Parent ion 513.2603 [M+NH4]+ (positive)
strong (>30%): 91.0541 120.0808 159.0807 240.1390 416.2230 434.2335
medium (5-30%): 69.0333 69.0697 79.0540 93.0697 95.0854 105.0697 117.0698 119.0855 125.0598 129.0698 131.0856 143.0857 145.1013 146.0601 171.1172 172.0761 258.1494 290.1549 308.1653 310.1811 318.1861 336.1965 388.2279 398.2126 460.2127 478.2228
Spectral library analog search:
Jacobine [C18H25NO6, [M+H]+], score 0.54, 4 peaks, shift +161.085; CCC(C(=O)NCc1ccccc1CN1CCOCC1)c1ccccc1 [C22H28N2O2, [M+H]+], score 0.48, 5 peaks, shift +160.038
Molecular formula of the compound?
C28H33NO7
Which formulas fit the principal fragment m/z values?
434.2335 C27H32NO4+, 416.2230 C27H30NO3+, 120.0808 C8H10N+, 105.0697 C8H9+, 91.0541 C7H7+
SMILES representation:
CC1CC=CC2C3OC3(C)C(C)C3C(Cc4ccccc4)NC(=O)C23OC(=O)OC=CC(C)(O)C1=O
Name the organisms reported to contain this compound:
Mariannaea elegans, Aspergillus flavipes, among others
Which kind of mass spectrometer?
Orbitrap ID-X
Energy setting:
merged NCE 15/20/60
